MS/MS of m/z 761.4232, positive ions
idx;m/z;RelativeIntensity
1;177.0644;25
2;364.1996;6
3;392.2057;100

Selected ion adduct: [2M+Na]+
So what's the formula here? C20H27N5O2
Annotated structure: CN(C)C(=O)Cn1cc(C(=O)N2CCc3ccc(C(C)(C)C)cc3C2)nn1
Give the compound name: 2-[4-(7-tert-butyl-1,2,3,4-tetrahydroisoquinoline-2-carbonyl)-1H-1,2,3-triazol-1-yl]-N,N-dimethylacetamide
MS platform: Bruker timsTOF Pro 2
Collision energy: 40 eV
Collision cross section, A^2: 283.5
